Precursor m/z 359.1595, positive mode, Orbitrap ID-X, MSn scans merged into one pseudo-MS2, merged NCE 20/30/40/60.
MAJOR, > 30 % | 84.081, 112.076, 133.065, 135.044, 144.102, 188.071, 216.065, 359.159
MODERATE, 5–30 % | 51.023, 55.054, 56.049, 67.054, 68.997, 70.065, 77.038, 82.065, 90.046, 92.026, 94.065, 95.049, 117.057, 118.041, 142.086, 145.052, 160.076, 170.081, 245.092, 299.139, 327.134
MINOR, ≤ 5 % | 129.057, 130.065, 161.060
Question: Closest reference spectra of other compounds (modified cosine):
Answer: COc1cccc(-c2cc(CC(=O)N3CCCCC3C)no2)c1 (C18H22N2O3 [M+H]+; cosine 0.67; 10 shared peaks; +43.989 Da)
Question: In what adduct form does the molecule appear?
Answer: [M+H]+
Question: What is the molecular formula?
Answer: C19H22N2O5
Question: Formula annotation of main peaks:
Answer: 216.065 C12H10NO3+; 188.071 C11H10NO2+; 144.102 C7H14NO2+; 135.044 C8H7O2+; 84.081 C5H10N+
Question: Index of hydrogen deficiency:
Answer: 10
Question: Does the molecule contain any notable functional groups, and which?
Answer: ester, amide, methoxy, benzene ring, piperidine
Question: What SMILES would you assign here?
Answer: COC(=O)C1CCN(C(=O)Cc2cc(-c3ccc(OC)cc3)on2)CC1
